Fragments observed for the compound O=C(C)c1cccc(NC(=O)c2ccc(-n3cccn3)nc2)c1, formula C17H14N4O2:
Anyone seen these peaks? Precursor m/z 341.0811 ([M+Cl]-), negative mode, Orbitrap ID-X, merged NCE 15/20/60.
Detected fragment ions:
#1 41.998 : 0.03 "CNO-"
#2 67.030 : 0.33 "C3H3N2-"
#3 117.046 : 0.07
#4 144.057 : 0.23 "C8H6N3-"
#5 160.041 : 0.14 "C9H6NO2-"
#6 305.104 : 1.00 "C17H13N4O2-"
